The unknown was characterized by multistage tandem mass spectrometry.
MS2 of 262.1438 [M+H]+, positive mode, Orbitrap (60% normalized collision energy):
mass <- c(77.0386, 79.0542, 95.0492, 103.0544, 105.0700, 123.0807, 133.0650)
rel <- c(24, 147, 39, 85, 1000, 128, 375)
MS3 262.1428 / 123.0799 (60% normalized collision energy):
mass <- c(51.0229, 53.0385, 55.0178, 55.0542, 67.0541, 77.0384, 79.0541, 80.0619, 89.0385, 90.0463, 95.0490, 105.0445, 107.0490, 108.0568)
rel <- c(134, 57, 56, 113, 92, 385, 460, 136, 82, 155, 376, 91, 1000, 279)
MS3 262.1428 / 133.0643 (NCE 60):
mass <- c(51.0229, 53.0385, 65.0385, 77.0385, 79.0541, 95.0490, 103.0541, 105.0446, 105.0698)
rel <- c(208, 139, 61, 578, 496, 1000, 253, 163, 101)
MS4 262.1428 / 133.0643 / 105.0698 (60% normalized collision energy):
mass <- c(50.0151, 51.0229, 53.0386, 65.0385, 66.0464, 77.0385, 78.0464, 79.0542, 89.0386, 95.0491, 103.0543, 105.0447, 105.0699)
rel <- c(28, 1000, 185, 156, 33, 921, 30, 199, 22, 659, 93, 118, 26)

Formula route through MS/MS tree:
C15H20NO3+, minus C6H11NO2 gives C9H9O+, minus CO gives C8H9+
1. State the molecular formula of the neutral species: C15H19NO3
2. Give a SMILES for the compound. c1ccc(C)c(C(=O)N2CCCC(C(=O)O)C2)c1C
